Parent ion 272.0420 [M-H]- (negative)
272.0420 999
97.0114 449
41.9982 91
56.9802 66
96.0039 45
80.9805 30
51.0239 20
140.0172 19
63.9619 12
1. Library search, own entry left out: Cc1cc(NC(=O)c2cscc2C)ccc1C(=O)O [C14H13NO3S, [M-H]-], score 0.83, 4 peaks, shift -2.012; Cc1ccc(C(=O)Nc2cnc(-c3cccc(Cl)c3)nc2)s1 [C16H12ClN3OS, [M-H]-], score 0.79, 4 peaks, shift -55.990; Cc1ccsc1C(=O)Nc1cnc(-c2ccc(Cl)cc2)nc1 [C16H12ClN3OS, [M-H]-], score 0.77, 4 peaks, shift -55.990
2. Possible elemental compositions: C11H15NO3S2 (-0.2 ppm), C11H7N5O4 (-1.9 ppm), C10H15Cl2F2NO (-2.2 ppm), C10H11NO8 (+3.0 ppm), C12H8FN5S (+3.0 ppm); 17 CHNOPSFCl formulas within 5 ppm
3. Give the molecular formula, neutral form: C11H15NO3S2
4. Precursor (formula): C11H14NO3S2-
5. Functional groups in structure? amide, sulfonamide, thiophene
6. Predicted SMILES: CCC1(S(=O)(=O)NC(=O)c2ccc(C)s2)CC1
7. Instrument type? Orbitrap ID-X, MSn scans merged into one pseudo-MS2
8. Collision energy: NCE 20/40/45/60 merged
